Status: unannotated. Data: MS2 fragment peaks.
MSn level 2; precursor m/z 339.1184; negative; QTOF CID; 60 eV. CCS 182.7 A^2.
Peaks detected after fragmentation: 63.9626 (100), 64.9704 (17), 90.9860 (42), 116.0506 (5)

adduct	[M-H]-
fragments	116.0506 C8H6N-; 90.9860 C2H3O2S-; 64.9704 HO2S-; 63.9626 O2S-
formula	C16H21FN2O3S
rdbe	7
groups	sulfone; urea; benzene ring; aryl fluoride
smiles	O=C(NCc1ccc(C2CC2)cc1F)N1CCCS(=O)(=O)CC1
name	N-[(4-cyclopropyl-2-fluorophenyl)methyl]-1,1-dioxo-1lambda6,4-thiazepane-4-carboxamide
